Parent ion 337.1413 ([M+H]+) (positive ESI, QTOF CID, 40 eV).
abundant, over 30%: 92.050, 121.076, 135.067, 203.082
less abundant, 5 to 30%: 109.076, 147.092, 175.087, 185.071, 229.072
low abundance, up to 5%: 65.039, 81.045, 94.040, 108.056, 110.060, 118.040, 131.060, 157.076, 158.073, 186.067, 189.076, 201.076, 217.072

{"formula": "C17H16N6O2", "smiles": "O=C(Nc1ccnc2ccnn12)C1CC(=O)N(Cc2ccccn2)C1"}
